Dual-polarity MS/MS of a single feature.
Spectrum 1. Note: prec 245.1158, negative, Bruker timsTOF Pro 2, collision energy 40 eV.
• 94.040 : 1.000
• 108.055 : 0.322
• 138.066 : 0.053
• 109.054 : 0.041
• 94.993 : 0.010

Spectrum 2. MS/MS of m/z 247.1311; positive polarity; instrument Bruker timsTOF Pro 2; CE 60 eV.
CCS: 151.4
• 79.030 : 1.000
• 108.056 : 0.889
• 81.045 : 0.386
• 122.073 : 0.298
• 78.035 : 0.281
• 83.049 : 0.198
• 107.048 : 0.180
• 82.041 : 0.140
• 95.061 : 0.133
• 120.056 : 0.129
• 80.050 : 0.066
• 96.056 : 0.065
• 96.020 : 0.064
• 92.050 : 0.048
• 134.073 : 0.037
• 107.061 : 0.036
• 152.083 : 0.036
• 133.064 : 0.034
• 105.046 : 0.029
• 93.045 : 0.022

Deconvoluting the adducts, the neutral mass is 246.1231 from 245.1158 as [M-H]-; 246.1238 from 247.1311 as [M+H]+.
formula: C11H14N6O
fragments: from the [M+H]+ precursor, 122.073 C6H8N3+, 108.056 C5H6N3+, 81.045 C4H5N2+, 79.030 C4H3N2+, 78.035 C5H4N+
smiles: c1cnc(NCC2CCOC2c2ncn[nH]2)cn1
